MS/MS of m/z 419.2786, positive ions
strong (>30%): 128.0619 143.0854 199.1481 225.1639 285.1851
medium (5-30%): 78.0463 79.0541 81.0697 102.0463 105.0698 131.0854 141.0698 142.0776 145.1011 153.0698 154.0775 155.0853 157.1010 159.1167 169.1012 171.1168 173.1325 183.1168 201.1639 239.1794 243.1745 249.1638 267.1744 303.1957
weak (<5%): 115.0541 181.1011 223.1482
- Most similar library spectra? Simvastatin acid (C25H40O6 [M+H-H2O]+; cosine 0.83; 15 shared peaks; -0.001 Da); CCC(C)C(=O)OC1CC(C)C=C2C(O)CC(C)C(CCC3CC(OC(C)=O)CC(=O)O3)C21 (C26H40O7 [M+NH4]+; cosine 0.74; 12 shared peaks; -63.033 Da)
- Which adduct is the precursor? [M+H]+
- What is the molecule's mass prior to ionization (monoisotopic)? 418.2719
- Formula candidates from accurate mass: C25H38O5 (-1.4 ppm), C18H35FN6O4 (+2.3 ppm), C16H37F3N6OS (+2.8 ppm); 23 CHNOPSFCl formulas within 5 ppm
- Candidate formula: C25H38O5
- Key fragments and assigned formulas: 225.1639 C17H21+, 199.1481 C15H19+, 143.0854 C11H11+
- Pathway/superclass/class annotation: Polyketides > Cyclic polyketides
- Resolved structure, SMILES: CCC(C)(C)C(=O)OC1CC(C)C=C2C=CC(C)C(CCC3CC(O)CC(=O)O3)C21
- Which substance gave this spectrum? simvastatin
- Has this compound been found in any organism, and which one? Neosartorya udagawae, Aspergillus udagawae
- Which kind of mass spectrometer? Orbitrap ID-X, MSn scans merged into one pseudo-MS2
- Which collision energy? merged NCE 15/20/40/60
